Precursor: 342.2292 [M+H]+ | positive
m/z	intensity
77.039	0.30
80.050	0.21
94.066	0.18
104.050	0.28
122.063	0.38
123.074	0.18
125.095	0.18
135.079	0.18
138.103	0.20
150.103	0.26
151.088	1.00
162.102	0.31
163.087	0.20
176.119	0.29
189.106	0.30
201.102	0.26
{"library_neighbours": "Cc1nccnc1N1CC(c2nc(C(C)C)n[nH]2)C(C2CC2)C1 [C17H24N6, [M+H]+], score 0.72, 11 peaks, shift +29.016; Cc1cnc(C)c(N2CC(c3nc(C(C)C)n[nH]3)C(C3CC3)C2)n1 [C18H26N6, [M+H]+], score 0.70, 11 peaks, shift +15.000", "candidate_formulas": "C11H29ClFN9 (+0.2 ppm), C19H27N5O (+1.1 ppm), C16H28FN5O2 (-2.3 ppm), C14H27F4N5 (+4.9 ppm), C19H32FNOS (+9.0 ppm); 19 CHNOPSFCl formulas within 10 ppm", "formula": "C19H27N5O", "fragments": "162.102 C9H12N3+; 151.088 C8H11N2O+; 77.039 C6H5+", "rdbe": "9", "smiles": "Cc1cc(CO)cc(N2CC(c3nc(C(C)C)n[nH]3)C(C3CC3)C2)n1", "instrument": "Bruker timsTOF Pro 2", "collision_energy": "60 eV", "ccs": "192.3"}
